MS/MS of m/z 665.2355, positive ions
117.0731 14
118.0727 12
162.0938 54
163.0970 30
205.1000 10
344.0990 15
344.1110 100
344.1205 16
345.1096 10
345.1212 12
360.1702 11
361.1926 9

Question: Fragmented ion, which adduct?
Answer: [2M+Na]+
Question: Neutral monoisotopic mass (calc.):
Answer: 321.1226
Question: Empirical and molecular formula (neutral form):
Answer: C17H15N5O2
Question: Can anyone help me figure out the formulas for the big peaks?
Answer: 344.1110 C17H15N5NaO2+
Question: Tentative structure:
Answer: Cc1cccc(C(=O)Nc2ccc(-n3ccc(C(N)=O)n3)cc2)n1
Question: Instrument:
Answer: Bruker timsTOF Pro 2
Question: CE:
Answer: 60 eV
Question: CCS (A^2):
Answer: 259.1
